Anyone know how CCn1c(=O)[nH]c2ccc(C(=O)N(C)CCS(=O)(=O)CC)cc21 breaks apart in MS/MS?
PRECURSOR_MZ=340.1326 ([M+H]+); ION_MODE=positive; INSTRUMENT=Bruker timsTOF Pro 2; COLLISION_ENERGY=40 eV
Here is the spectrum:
WEAK (0-5%): [133.0405 [C7H5N2O+],146.0479 [C8H6N2O+]]
MEDIUM (5-30%): [161.0351 [C8H5N2O2+]]
STRONG (30-100%): [161.0717 [C9H9N2O+],189.0668 [C10H9N2O2+]]
CCS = 179.7
